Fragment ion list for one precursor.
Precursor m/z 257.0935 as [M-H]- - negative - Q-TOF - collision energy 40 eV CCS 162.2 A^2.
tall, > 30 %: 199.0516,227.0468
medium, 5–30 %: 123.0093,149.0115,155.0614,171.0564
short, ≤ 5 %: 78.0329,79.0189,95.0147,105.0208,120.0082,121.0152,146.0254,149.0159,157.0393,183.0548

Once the [M-H]- adduct is accounted for, M = 257.0935 + 1.0073 = 258.1008 Da.
Only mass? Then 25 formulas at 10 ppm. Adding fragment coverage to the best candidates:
C14H14N2O3 +1.3 ppm, 99%
C8H15N6O2P +5.3 ppm, 95%
C7H11FN8O2 +7.3 ppm, 95%
Note: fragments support C14H14N2O3 best. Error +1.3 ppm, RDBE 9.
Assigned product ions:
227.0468 C12H7N2O3-, loss of C2H6
199.0516 C11H7N2O2-, loss of C3H6O
In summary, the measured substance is COc1ccc(NC(=O)c2ccncc2)cc1OC, of composition C14H14N2O3.
